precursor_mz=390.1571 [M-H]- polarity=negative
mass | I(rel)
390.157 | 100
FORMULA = C21H21N5O3
INSTRUMENT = Orbitrap ID-X
COLLISION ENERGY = NCE 20
